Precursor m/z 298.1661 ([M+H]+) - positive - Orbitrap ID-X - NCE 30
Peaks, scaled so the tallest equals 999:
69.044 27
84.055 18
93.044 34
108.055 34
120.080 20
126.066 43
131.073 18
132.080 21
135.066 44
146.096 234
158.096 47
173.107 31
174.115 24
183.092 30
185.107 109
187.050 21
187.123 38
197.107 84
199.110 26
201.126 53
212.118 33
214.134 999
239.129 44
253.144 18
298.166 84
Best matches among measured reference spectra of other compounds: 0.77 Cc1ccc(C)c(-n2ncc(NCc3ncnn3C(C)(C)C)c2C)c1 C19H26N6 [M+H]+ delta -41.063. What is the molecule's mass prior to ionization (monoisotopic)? 297.1590. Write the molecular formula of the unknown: C16H19N5O. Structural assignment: Cc1ccc(C)c(-n2ncc(NCc3noc(C)n3)c2C)c1.
